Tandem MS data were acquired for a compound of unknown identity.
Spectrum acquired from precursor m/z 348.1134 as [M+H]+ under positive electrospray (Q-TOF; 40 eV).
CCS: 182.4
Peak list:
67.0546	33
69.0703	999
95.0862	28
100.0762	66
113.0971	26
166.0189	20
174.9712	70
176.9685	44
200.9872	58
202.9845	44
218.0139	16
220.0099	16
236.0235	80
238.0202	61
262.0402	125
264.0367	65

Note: [M+H]+ assumed; M = 348.1134 - 1.0073 = 347.1061 Da.
Of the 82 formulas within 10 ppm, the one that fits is C16H23Cl2NO3 (+1.8 ppm, RDBE 5).
Fragment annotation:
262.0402 C11H14Cl2NO2+, loss of C5H10O
236.0235 C9H12Cl2NO2+, loss of C7H12O
200.9872 C9H7Cl2O+, loss of C7H17NO2
174.9712 C7H5Cl2O+, loss of C9H19NO2
100.0762 C5H10NO+, loss of C11H14Cl2O2
69.0703 C5H9+, loss of C11H15Cl2NO3
67.0546 C5H7+, loss of C11H17Cl2NO3
Candidate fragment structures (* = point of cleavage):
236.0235 *NCC(O)COc1cccc(Cl)c1Cl
200.9872 *CC(*)COc1cccc(Cl)c1Cl
174.9712 *COc1cccc(Cl)c1Cl
Spectrum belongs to 1-(2,3-dichlorophenoxy)-3-[(2,6-dimethyloxan-4-yl)amino]propan-2-ol (C16H23Cl2NO3); structure given as CC1CC(NCC(O)COc2cccc(Cl)c2Cl)CC(C)O1.
